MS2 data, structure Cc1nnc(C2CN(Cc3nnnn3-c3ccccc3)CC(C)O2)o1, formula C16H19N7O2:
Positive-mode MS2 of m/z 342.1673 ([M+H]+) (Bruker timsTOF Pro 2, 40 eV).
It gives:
Abundant: [111.0556 / 112.0762 / 196.1084]
Less abundant: [84.0813 / 99.0566]
Low abundance: [86.0606 / 127.0504 / 140.0711]
